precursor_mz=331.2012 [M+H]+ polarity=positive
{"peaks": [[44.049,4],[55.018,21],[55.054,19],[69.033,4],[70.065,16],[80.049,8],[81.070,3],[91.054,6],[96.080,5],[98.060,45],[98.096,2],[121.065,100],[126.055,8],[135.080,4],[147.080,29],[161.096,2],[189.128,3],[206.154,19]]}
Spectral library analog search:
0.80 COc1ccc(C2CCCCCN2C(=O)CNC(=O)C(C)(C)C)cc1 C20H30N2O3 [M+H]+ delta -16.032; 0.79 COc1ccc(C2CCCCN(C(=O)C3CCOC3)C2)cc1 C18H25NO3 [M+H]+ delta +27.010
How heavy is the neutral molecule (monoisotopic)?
330.1943
Elemental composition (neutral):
C19H26N2O3
What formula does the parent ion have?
C19H27N2O3+
Fragment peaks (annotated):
147.080 C10H11O+; 121.065 C8H9O+; 98.060 C5H8NO+
Assigned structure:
C1C(Cc2ccc(OC)cc2)CCCN1C(=O)C1CCNC(=O)C1
Which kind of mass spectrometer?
Orbitrap ID-X
Which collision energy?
NCE 60%
